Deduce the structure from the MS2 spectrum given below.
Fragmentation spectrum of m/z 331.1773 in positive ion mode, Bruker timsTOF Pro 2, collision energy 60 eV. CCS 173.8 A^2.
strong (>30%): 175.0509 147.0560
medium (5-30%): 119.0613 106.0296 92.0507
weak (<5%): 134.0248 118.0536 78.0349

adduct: [M+H]+
neutral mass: 330.1692
precursor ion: C17H23N4O3+
fragments: 175.0509 C9H7N2O2+, 147.0560 C8H7N2O+, 119.0613 C7H7N2+, 106.0296 C6H4NO+, 92.0507 C6H6N+
formula: C17H22N4O3
rdbe: 9
groups: amide, tertiary amine, morpholine, pyrrolidine, furan, pyrazole
smiles: Cn1cc(C(=O)N2CCC(N3CCOCC3)C2)c(-c2ccoc2)n1
name: 4-{1-[3-(furan-3-yl)-1-methyl-1H-pyrazole-4-carbonyl]pyrrolidin-3-yl}morpholine
